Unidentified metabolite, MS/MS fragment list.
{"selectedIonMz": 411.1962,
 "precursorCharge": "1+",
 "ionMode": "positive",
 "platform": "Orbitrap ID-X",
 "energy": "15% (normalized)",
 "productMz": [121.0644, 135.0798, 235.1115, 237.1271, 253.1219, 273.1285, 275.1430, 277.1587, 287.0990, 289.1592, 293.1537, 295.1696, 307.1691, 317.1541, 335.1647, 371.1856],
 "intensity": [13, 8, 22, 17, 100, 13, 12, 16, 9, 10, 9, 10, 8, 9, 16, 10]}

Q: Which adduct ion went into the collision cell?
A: [M+H]+
Q: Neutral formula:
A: C22H28F2O5
Q: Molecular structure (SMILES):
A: CC1CC2C3CC(F)C4=CC(=O)C=CC4(C)C3(F)C(O)CC2(C)C1(O)C(=O)CO
